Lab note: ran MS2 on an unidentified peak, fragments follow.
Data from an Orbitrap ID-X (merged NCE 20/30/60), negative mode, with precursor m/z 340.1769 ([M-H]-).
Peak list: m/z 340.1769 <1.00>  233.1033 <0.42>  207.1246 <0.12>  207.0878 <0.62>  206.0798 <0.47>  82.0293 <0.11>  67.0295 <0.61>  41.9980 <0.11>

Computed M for [M-H]-: 340.1769 + 1.0073 = 341.1842
Filtering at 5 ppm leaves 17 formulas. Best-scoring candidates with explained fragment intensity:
C13H24ClN9 -0.4 ppm, 91%
C18H31NOS2 -1.6 ppm, 75%
C18H23N5O2 -2.9 ppm, 100%
C10H25ClFN9O -3.8 ppm, 95%
C18H23N5O2 accounts for the largest share of fragment intensity and is selected (-2.9 ppm, RDBE 10).
Given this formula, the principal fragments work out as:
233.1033 C11H13N4O2-, loss of C7H9N
207.1246 C10H15N4O-, loss of C8H7NO
207.0878 C9H11N4O2-, loss of C9H11N
206.0798 C9H10N4O2-, loss of C9H12N
82.0293 C4H4NO-, loss of C14H18N4O
67.0295 C3H3N2-, loss of C15H19N3O2
41.9980 CNO-, loss of C17H22N4O; cyanate
Here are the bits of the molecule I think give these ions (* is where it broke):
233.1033 *CCN(CC(=O)NCCCn1ccnc1)C(*)=O
207.1246 *CCN(*)CC(=O)NCCCn1ccnc1
207.0878 *C(=O)N(*)CC(=O)NCCCn1ccnc1
206.0798 *C(=O)N(*)CC(=O)NCCCn1ccnc1
We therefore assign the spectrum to Cc1ccc(N2CCN(CC(=O)NCCCn3ccnc3)C2=O)cc1, a compound of formula C18H23N5O2.
